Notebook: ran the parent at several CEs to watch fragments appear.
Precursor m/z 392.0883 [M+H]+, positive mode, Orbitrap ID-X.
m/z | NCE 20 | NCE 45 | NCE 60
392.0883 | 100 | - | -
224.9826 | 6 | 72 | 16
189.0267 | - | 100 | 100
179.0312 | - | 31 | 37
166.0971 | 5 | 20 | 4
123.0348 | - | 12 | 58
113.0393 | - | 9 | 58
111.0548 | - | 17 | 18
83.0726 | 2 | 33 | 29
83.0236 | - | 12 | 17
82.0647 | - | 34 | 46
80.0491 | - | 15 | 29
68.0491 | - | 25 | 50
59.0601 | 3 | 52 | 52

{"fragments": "224.9826 C7H4F3O3S+, 166.0971 C8H12N3O+, 111.0548 C5H7N2O+, 83.0726 C5H9N+, 83.0236 C3H3N2O+, 82.0647 C5H8N+, 80.0491 C5H6N+, 68.0491 C4H6N+", "formula": "C15H16F3N3O4S", "smiles": "Cc1noc(C2CCCN(S(=O)(=O)c3ccc(OC(F)(F)F)cc3)C2)n1"}
